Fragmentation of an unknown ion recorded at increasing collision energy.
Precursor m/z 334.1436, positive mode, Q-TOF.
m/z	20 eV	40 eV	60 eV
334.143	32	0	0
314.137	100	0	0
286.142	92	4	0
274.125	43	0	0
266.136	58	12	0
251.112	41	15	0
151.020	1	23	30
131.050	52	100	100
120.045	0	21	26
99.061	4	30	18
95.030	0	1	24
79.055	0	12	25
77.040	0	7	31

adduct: [M+H]+
formula: C16H19F4NO2
smiles: FC(F)(C(=O)NCC1CCC(F)(F)C1)c1ccccc1OCC
